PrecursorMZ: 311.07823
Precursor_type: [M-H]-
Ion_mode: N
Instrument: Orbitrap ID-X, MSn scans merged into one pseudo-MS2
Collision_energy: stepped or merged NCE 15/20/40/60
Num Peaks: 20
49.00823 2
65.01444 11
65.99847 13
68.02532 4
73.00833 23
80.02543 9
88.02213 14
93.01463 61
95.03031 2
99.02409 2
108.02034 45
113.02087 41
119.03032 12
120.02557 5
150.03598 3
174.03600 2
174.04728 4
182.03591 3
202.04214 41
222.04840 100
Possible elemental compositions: C13H14F2N4OS (-0.4 ppm), C7H17Cl2F3N6 (+3.6 ppm), C8H18ClN6O3P (-3.7 ppm); 29 CHNOPSFCl formulas within 5 ppm. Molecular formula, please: C13H14F2N4OS. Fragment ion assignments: 222.04840 C10H6F2N3O-, 202.04214 C10H5FN3O-, 113.02087 C6H3F2-, 108.02034 C4H2N3O-, 93.01463 C6H2F-. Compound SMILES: CC(C(N)=S)C(O)(Cn1cncn1)c1cc(F)ccc1F.
